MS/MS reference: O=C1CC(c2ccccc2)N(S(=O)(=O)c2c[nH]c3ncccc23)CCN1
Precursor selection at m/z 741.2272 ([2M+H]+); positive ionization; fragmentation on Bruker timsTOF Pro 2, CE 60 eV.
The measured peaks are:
DOMINANT (> 30 %):
174.0916	173.1080	131.0500
INTERMEDIATE (5–30 %):
191.1193	132.0819	119.0606	105.0705
Ion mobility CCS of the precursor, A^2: 261.0
